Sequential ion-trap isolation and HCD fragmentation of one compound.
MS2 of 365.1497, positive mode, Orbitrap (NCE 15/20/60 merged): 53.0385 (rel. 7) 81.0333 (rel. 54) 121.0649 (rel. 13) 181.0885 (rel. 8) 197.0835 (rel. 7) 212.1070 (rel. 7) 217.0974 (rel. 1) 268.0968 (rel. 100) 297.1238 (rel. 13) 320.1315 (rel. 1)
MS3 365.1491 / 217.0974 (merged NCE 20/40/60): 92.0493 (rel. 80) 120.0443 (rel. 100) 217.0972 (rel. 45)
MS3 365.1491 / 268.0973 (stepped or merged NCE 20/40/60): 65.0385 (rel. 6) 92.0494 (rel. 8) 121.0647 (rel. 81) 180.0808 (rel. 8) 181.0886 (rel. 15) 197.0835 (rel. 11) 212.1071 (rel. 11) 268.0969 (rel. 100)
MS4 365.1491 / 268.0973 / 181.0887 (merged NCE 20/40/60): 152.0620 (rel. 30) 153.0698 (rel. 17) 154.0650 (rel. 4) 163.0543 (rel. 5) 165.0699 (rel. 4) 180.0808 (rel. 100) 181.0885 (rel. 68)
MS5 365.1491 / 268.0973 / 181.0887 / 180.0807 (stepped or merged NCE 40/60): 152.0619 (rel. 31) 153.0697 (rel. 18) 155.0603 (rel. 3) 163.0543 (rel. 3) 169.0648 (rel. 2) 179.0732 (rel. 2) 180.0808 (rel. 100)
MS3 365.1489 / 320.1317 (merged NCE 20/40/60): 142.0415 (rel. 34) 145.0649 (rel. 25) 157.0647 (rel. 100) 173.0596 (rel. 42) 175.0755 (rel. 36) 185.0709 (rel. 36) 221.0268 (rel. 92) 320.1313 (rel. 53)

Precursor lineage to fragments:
C21H21N2O4+, minus C9H8O2 gives C12H13N2O2+
C21H21N2O4+, minus C5H7NO gives C16H14NO3+, minus C3H3O3 gives C13H11N+, minus H gives C13H10N+
{"adduct": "[M+H]+", "formula": "C21H20N2O4", "smiles": "COc1ccc(CC(=O)Nc2cccc(C(=O)NCc3ccco3)c2)cc1"}
